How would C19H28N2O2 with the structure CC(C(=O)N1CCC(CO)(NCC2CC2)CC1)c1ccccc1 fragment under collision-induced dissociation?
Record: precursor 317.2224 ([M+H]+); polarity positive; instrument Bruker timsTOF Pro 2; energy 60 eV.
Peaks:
#Peak m/z  INTENSITY  ion
114.092  0.065  C6H12NO+
105.070  1.000  C8H9+
103.055  0.133  C8H7+
96.081  0.190  C6H10N+
81.058  0.028  C5H7N+
79.055  0.142  C6H7+
77.040  0.122  C6H5+
Collision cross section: 171.0
